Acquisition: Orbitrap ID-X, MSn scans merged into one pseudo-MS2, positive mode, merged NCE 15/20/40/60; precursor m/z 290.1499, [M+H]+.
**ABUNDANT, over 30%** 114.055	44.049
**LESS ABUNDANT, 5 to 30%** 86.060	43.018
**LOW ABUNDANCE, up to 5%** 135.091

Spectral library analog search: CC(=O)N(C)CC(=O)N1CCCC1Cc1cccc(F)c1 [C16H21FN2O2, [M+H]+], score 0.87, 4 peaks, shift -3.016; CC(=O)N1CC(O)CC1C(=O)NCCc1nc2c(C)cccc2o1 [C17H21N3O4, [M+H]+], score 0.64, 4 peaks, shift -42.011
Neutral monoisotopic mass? 289.1426
Candidate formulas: C15H19N3O3 (-0.1 ppm), C10H20ClN7O (+2.9 ppm), C9H20N7O2P (+3.5 ppm); 11 CHNOPSFCl formulas within 5 ppm
What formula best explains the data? C15H19N3O3
Formula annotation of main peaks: 114.055 C5H8NO2+; 86.060 C4H8NO+; 44.049 C2H6N+; 43.018 C2H3O+
Structure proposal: CC(=O)N(C)CC(=O)N1c2ccccc2NC(=O)CC1C
